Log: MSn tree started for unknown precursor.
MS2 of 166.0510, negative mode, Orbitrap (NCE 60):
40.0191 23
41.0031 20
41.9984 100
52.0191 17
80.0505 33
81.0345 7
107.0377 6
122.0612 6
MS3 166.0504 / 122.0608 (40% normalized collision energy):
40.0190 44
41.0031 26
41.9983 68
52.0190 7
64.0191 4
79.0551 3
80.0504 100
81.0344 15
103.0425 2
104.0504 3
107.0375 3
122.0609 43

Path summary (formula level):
C8H8NO3-, minus CO2 gives C7H8NO-
1. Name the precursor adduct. [M-H]-
2. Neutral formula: C8H9NO3
3. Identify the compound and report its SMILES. Cc1cc(=O)[nH]c(C)c1C(=O)O
